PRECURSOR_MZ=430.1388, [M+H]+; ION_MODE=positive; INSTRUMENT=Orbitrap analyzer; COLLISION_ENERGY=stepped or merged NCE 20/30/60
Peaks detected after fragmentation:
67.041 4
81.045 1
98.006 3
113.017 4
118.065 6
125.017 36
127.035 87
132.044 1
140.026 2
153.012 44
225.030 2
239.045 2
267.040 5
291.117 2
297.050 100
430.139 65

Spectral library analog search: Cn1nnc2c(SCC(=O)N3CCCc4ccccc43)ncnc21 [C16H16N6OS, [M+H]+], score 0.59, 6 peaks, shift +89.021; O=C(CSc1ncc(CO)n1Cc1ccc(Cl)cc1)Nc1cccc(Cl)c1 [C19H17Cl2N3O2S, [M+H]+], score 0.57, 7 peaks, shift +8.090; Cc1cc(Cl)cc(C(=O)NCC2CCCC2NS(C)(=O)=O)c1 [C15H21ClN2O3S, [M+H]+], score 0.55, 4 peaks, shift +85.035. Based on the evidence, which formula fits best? C22H21F2N3O2S. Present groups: amide; alcohol; thioether; benzene ring; imidazole; aryl fluoride. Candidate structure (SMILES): O=C(CSc1ncc(CO)n1Cc1c(F)cccc1F)N1CCCc2ccccc21.
